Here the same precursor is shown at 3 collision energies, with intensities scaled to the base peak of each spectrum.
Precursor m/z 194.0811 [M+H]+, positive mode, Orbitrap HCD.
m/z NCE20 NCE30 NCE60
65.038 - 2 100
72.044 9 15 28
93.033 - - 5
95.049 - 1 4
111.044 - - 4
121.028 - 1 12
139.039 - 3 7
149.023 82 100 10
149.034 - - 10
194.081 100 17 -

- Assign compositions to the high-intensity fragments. 149.023 C8H5O3+, 121.028 C7H5O2+, 72.044 C3H6NO+
- What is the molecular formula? C10H11NO3
- Structural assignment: CN(C)C(=O)c1ccc(C(=O)O)cc1
- Annotated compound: 4-(dimethylcarbamoyl)benzoic Acid
